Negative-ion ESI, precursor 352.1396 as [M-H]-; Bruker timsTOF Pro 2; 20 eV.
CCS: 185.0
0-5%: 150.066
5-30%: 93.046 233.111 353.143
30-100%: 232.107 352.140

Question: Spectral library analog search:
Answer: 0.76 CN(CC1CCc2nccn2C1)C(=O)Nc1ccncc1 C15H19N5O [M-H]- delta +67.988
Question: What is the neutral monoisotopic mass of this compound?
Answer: 353.1463
Question: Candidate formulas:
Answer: C16H18F3N5O (+1.5 ppm), C12H24ClF4N3O2 (-6.9 ppm), C14H26ClFN3O2P (+9.5 ppm); 56 CHNOPSFCl formulas within 10 ppm
Question: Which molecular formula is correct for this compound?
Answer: C16H18F3N5O
Question: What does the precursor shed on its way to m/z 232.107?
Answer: C6H4N2O
Question: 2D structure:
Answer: CN(CC1CCc2nc(C(F)(F)F)cn2C1)C(=O)Nc1ccncc1
Question: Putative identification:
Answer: 3-methyl-1-(pyridin-4-yl)-3-{[2-(trifluoromethyl)-5H,6H,7H,8H-imidazo[1,2-a]pyridin-6-yl]methyl}urea
